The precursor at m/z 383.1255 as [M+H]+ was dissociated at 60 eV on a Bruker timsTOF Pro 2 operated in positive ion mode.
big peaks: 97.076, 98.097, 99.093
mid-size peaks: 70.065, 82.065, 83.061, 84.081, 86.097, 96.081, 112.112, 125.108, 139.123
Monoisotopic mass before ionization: 382.1174. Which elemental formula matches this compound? C15H21F3N2O4S. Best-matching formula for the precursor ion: C15H22F3N2O4S+. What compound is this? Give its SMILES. O=S(=O)(c1ccccc1OC(F)(F)F)N1CCN(CC(C)(C)O)CC1.
